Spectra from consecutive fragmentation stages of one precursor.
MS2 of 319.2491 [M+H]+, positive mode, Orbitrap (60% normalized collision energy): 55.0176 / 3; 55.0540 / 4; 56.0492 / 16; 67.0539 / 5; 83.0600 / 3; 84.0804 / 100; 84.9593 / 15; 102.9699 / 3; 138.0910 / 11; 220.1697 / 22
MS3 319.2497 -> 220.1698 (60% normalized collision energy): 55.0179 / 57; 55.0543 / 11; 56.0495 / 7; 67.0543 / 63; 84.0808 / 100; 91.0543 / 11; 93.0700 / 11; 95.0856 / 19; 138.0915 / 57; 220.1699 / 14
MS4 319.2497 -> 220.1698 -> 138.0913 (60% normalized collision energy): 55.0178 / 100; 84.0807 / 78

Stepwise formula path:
C18H31N4O+ -(C4H9N3)-> C14H22NO+ -(C6H10)-> C8H12NO+
- Deduce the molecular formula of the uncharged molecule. C18H30N4O
- Any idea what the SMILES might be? Cc1nccn1CC1CCCN1C(=O)CC1(CN)CCCCC1
